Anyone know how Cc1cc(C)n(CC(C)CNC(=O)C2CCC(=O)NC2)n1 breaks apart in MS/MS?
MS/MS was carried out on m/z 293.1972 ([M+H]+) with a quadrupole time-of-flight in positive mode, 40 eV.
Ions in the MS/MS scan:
abundant, >30%	126.055 [C6H8NO2+] / 151.124 [C9H15N2+] / 168.102 [C9H14NO2+]
less abundant, 5-30%	72.081 [C4H10N+] / 86.060 [C4H8NO+] / 97.076 [C5H9N2+] / 98.060 [C5H8NO+] / 109.076 [C6H9N2+] / 114.055 [C5H8NO2+] / 126.092 [C7H12NO+] / 140.107 [C8H14NO+]
low abundance, <5%	70.065 [C4H8N+] / 84.044 [C4H6NO+] / 110.060 [C6H8NO+] / 125.071 [C6H9N2O+] / 180.102 [C10H14NO2+]
